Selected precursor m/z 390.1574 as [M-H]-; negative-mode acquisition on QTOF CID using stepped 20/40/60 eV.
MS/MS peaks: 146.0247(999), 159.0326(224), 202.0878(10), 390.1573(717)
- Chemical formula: C21H21N5O3
- What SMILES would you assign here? Cc1nn(C)c2ncc(NC(=O)C(C(C)C)N3C(=O)c4ccccc4C3=O)cc12
- Which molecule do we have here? N-{1,3-dimethyl-1H-pyrazolo[3,4-b]pyridin-5-yl}-2-(1,3-dioxo-2,3-dihydro-1H-isoindol-2-yl)-3-methylbutanamide
